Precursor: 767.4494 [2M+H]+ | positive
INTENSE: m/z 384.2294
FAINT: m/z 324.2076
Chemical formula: C22H29N3O3
Total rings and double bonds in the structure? 10
Inferred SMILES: Cc1nn(-c2ccc(C(=O)NC3CCCC3(C)C)cc2)c(C)c1CCC(=O)O
Best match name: 3-(1-{4-[(2,2-dimethylcyclopentyl)carbamoyl]phenyl}-3,5-dimethyl-1H-pyrazol-4-yl)propanoic acid
Instrument: Bruker timsTOF Pro 2
Which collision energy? 60 eV
CCS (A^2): 286.3
